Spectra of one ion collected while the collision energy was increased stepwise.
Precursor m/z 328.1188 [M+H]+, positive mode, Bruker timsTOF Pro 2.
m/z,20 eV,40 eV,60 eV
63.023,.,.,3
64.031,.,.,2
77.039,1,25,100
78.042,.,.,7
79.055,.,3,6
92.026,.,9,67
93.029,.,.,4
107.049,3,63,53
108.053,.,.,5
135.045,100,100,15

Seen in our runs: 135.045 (C8H7O2+) tops the low-energy scan, 77.039 (C6H5+) tops the high-energy scan.
{"fragments": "135.045 C8H7O2+, 107.049 C7H7O+, 92.026 C6H4O+, 77.039 C6H5+", "formula": "C18H17NO5", "smiles": "COC(=O)C1CN(C(=O)c2cccc(OC)c2)c2ccccc2O1"}
